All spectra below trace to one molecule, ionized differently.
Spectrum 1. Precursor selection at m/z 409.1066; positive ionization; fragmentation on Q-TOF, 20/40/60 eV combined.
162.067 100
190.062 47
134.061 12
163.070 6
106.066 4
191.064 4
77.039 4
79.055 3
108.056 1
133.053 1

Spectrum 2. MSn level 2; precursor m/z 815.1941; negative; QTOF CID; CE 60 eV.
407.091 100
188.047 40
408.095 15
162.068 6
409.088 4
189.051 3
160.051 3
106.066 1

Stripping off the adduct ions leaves 408.0993 from 409.1066 as [M+H]+; 408.1007 from 815.1941 as [2M-H]-.
So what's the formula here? C21H17ClN4O3
Interpreted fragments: from the [M+H]+ precursor, 190.062 C9H8N3O2+, 162.067 C8H8N3O+, 134.061 C8H8NO+, 106.066 C7H8N+, 77.039 C6H5+
Structure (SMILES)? Cc1[nH]c2ccnn2c(=O)c1CC(=O)Nc1ccc(Oc2ccccc2Cl)cc1
